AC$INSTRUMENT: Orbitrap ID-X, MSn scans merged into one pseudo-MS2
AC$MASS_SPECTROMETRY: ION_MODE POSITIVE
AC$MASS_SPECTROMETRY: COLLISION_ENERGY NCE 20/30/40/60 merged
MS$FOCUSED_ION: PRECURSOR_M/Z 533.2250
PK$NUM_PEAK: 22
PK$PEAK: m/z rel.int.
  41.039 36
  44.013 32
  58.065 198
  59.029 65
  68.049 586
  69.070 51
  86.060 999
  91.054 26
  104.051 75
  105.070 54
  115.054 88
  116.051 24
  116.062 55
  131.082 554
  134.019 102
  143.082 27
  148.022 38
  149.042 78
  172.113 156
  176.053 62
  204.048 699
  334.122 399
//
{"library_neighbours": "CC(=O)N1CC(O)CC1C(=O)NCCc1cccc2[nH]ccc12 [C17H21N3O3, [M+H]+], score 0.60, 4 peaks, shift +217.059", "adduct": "[M+H]+", "candidate_formulas": "C18H37F4N2O9P (+0.8 ppm), C26H33FN4O5S (+4.0 ppm), C17H34ClF5N6O5 (-4.2 ppm), C39H29FO (-4.7 ppm), C22H36N4O9S (-4.8 ppm); 207 CHNOPSFCl formulas within 5 ppm", "formula": "C26H33FN4O5S", "fragments": "204.048 C11H10NOS+; 131.082 C5H11N2O2+; 86.060 C4H8NO+; 68.049 C4H6N+; 58.065 C3H8N+", "smiles": "Cc1ncsc1-c1ccc(CNC(=O)C2CC(O)CN2C(=O)C(NC(=O)C2(F)CC2)C(C)(C)C)c(O)c1"}
